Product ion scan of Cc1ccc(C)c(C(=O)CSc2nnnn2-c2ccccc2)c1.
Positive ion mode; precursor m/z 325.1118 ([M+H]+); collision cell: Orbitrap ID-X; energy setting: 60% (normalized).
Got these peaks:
S (over 30%): 147.0804 [C10H11O+] 133.0646 [C9H9O+] 119.0853 [C9H11+] 117.0445 107.0853 [C8H11+] 105.0696 [C8H9+] 91.0539 [C7H7+] 44.9792 [CHS+]
M (5 to 30%): 151.0575 [C9H11S+] 119.0602 117.0697 [C9H9+] 65.0383
